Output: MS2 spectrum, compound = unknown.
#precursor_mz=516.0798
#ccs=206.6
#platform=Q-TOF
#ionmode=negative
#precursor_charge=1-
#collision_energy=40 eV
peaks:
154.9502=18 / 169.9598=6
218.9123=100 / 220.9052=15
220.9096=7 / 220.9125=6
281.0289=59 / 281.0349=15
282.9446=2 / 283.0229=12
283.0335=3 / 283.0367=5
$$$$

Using [M+HCOO]-, the arithmetic 516.0798 - 44.9982 gives 471.0816 Da for M.
The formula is C19H26BrN3O4S (-2.4 ppm, RDBE 8).
Identify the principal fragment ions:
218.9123 C6H4BrO2S-, loss of C14H23N3O4
154.9502 C6H4Br-, loss of C14H23N3O6S
Substructures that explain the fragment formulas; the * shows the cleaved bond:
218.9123 *S(=O)(=O)c1ccc(Br)cc1
154.9502 *c1ccc(Br)cc1
The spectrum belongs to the C19H26BrN3O4S compound O=C(NCCC(=O)N1CCCC1)C1CCCCN1S(=O)(=O)c1ccc(Br)cc1.
